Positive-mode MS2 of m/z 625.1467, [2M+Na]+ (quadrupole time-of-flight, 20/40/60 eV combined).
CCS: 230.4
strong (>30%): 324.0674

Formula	C13H16FNO4S
Fragments	324.0674 C13H16FNNaO4S+
